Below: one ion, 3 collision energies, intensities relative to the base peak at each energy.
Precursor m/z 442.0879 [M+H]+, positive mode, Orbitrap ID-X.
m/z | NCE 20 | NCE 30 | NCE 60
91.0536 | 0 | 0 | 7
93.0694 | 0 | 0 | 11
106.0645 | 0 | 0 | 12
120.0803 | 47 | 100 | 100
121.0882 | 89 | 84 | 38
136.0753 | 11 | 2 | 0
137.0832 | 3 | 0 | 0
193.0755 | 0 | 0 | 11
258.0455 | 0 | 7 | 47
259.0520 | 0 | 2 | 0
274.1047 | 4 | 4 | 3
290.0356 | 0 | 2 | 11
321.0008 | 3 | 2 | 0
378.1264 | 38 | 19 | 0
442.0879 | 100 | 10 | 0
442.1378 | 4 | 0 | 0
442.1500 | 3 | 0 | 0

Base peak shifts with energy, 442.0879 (C21H20N3O4S2+) first, then 120.0803 (C8H10N+) at the top of the ramp.
1. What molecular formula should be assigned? C21H19N3O4S2
2. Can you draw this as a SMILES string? Cc1ccc(C)c(NS(=O)(=O)c2ccc(NC3=NS(=O)(=O)c4ccccc43)cc2)c1
3. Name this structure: N-(2,5-dimethylphenyl)-4-[(1,1-dioxido-1,2-benzisothiazol-3-yl)amino]benzenesulfonamide
